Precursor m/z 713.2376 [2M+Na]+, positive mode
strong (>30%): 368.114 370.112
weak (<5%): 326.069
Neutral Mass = 345.1244
Formula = C18H20ClN3O2
Rdbe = 10
Instrument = Bruker timsTOF Pro 2
Collision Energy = 20/40/60 eV combined
Ccs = 271.4
